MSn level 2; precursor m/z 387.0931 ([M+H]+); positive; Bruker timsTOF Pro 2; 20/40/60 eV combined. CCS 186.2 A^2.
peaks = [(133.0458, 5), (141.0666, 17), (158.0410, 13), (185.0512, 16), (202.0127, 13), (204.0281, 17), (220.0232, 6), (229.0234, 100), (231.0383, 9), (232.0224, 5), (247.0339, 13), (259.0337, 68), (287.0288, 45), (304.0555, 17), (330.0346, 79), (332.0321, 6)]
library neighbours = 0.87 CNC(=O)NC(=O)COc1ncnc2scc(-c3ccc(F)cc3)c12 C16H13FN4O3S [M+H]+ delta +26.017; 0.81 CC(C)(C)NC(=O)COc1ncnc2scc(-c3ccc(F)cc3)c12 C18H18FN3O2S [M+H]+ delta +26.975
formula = C18H15FN4O3S
fragments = 330.0346 C15H9FN3O3S+, 304.0555 C14H11FN3O2S+, 287.0288 C14H8FN2O2S+, 259.0337 C13H8FN2OS+, 229.0234 C12H6FN2S+
groups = amide; imide; urea; benzene ring; thiophene; pyrimidine; aryl fluoride
smiles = n1cnc(OCC(=O)NC(=O)NCC=C)c2c(-c3ccc(F)cc3)csc12
